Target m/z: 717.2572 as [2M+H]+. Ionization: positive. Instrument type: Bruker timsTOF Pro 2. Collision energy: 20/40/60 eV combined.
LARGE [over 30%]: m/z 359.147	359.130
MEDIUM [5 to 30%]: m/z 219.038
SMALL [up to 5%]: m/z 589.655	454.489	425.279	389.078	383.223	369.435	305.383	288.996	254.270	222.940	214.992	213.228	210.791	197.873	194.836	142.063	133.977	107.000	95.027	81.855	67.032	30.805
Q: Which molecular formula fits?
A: C15H17F3N4O3
Q: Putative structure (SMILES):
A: COc1cc(C(F)(F)F)ncc1NC(=O)NC1CC(=O)N(C2CC2)C1
